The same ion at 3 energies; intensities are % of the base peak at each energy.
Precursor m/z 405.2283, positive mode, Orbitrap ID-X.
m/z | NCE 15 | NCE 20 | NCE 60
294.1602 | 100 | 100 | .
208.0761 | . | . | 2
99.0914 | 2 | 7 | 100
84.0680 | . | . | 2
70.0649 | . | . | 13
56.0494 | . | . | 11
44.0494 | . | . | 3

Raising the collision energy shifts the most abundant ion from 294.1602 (C18H20N3O+) to 99.0914 (C5H11N2+).
Adduct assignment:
[M+H]+
Which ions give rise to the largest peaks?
294.1602 C18H20N3O+; 99.0914 C5H11N2+; 70.0649 C4H8N+; 56.0494 C3H6N+
Which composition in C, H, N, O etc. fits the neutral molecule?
C24H28N4O2
Please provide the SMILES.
C1CN(C(=O)NC2CCCC2)CCN1Cc1nc2cc(-c3ccccc3)ccc2o1
Title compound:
N-cyclopentyl-4-[(5-phenyl-1,3-benzoxazol-2-yl)methyl]piperazine-1-carboxamide
